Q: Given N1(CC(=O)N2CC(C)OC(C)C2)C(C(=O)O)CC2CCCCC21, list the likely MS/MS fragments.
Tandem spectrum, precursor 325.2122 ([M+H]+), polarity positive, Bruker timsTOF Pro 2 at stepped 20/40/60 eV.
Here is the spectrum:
81.070 71
88.040 110
109.102 139
136.113 252
154.123 103
182.118 999
279.207 278
325.213 872
CCS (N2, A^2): 181.4
